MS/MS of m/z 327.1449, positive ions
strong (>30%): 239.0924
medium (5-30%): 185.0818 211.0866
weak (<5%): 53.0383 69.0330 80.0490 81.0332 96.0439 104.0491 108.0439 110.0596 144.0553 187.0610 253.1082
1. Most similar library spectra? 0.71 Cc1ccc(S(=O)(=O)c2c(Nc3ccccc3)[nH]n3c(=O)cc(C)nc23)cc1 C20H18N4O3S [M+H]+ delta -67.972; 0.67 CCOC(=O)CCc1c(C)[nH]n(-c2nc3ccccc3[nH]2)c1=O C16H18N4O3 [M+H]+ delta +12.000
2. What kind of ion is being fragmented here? [M+H]+
3. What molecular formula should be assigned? C17H18N4O3
4. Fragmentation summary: 253.1082 C14H13N4O+; 239.0924 C13H11N4O+; 187.0610 C9H7N4O+; 185.0818 C10H9N4+; 53.0383 C4H5+
5. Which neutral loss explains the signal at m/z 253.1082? C3H6O2
6. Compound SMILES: CCOC(=O)CCc1c(C)nc2nc(-c3ccccc3)[nH]n2c1=O
7. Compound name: ethyl 3-(5-methyl-7-oxo-2-phenyl-4,7-dihydro[1,2,4]triazolo[1,5-a]pyrimidin-6-yl)propanoate
8. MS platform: Orbitrap ID-X
9. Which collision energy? 60% (normalized)
